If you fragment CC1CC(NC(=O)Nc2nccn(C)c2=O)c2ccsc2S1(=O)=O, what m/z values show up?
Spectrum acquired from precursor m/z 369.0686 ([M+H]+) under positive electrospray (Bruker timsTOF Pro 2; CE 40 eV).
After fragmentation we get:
- ≤ 5 %: 135.0262 [C8H7S+] / 156.9779 [C6H5OS2+]
- 5–30 %: 136.0345 / 152.0458 [C6H6N3O2+] / 137.0420 [C8H9S+] / 98.0715 [C4H8N3+]
- > 30 %: 126.0665 [C5H8N3O+]
CCS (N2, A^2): 184.8
